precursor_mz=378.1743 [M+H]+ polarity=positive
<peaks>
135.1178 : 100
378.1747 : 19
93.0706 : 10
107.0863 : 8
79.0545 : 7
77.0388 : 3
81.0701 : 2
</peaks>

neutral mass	377.1661
formula	C20H27NO4S
precursor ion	C20H28NO4S+
diagnostic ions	77.0388 = phenyl
smiles	CC(Oc1ccc(S(C)(=O)=O)cc1)C(=O)NC12CC3CC(CC(C3)C1)C2
instrument	Bruker timsTOF Pro 2
collision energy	20/40/60 eV combined
ccs	198.8
